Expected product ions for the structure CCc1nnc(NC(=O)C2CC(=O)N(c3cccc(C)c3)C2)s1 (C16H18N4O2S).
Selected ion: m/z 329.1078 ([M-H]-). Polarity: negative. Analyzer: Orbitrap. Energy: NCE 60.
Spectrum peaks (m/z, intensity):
# Major (over 30%)
123.020 [C5H3N2O2-]	242.094	188.071 [C11H10NO2-]
# Moderate (5 to 30%)
96.009 [C4H2NO2-]	160.077 [C10H10NO-]	57.975	122.012	128.028 [C4H6N3S-]	41.014	138.031
# Minor (up to 5%)
41.998 [CNO-]	200.072 [C12H10NO2-]	122.072	66.034 [C4H4N-]	72.986	79.030 [C4H3N2-]
